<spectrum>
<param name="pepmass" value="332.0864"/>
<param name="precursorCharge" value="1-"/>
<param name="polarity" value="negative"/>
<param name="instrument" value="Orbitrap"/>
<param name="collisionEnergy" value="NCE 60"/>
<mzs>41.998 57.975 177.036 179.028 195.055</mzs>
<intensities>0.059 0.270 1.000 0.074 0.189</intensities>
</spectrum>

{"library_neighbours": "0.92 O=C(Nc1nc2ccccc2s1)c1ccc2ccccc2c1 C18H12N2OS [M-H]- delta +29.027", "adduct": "[M-H]-", "neutral_mass": "333.0936", "candidate_formulas": "C13H14F3N3O4 (+0.1 ppm), C19H15N3OS (+0.3 ppm), C17H20NO2PS (-4.7 ppm); 37 CHNOPSFCl formulas within 5 ppm", "formula": "C19H15N3OS", "precursor_ion": "C19H14N3OS-", "diagnostic_ions": "41.998 = cyanate", "groups": "amide; benzene ring; pyridine; thiazole", "smiles": "Cc1cc(C)c2sc(NC(=O)c3ccc4ccccc4c3)nc2n1"}
